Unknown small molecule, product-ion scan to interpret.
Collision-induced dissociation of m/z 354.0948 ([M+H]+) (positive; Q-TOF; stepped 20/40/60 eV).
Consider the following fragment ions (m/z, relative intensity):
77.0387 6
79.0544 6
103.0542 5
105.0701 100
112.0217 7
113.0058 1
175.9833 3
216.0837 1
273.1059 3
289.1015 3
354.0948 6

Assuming [M+H]+, what neutral mass results? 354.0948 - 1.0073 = 353.0875 Da.
Of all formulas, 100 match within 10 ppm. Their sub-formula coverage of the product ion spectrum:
C12H20FN3O4S2 -1.1 ppm, 100%
C10H14F3N7O2S -1.9 ppm, 100%
C15H19N3O3S2 +2.1 ppm, 100%
Rather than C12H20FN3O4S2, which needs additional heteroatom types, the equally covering C15H19N3O3S2 is selected (+2.1 ppm, RDBE 8).
Explained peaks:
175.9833 C5H6NO2S2+, loss of C10H14N2O
112.0217 C5H6NS+, loss of C10H14N2O3S
105.0701 C8H9+, loss of C7H11N3O3S2
103.0542 C8H7+, loss of C7H13N3O3S2
79.0544 C6H7+, loss of C9H13N3O3S2
77.0387 C6H5+, loss of C9H15N3O3S2; phenyl
Candidate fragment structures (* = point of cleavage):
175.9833 *Cc1ccc(S(N)(=O)=O)s1
112.0217 *NCc1ccc(*)s1
105.0701 *Cc1ccc(C)cc1
103.0542 *Cc1ccc(C)cc1
Compound: Cc1ccc(CN(C)C(=O)NCc2ccc(S(N)(=O)=O)s2)cc1; Formula: C15H19N3O3S2
